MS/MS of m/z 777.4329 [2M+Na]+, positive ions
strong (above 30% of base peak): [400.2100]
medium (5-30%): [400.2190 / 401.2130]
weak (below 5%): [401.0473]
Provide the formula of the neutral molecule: C22H27N5O. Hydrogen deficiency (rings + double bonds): 12. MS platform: Bruker timsTOF Pro 2. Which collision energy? stepped 20/40/60 eV. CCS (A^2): 282.6.
